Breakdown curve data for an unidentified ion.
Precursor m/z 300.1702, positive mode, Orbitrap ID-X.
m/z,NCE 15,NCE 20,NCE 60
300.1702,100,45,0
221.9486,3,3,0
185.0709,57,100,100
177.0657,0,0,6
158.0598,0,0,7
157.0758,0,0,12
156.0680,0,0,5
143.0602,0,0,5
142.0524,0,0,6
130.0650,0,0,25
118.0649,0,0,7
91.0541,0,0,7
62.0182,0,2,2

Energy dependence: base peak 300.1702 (C17H22N3O2+) at low CE -> 185.0709 (C11H9N2O+) at high CE.
1. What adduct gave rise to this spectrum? [M+H]+
2. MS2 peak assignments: 185.0709 C11H9N2O+, 157.0758 C10H9N2+
3. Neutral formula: C17H21N3O2
4. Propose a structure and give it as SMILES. C(NC(=O)c1cnn(-c2ccccc2C)c1)C1CCCOC1
